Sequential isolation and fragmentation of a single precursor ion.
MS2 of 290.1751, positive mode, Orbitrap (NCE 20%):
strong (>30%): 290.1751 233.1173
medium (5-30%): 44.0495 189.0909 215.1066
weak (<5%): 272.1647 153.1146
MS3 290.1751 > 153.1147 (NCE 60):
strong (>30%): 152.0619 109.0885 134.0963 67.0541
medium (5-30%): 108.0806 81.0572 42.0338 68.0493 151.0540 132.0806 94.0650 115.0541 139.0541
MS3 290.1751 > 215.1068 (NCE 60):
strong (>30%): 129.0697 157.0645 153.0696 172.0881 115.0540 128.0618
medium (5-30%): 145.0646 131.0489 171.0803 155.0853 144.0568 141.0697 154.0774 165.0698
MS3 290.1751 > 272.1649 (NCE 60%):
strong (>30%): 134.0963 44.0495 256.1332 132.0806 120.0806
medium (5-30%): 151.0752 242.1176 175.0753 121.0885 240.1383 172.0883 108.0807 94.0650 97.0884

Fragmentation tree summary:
C17H24NO3+ -(C8H9O2)-> C9H15NO+
C17H24NO3+ -(C3H9NO)-> C14H15O2+
C17H24NO3+ -(H2O)-> C17H22NO2+
1. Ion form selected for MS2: [M+H]+
2. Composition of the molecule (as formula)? C17H23NO3
3. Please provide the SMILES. OC1CCC23CCN(C)Cc4ccc(OC)c(c42)OC3C1
4. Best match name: Lycoramine
5. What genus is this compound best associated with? Lycoris
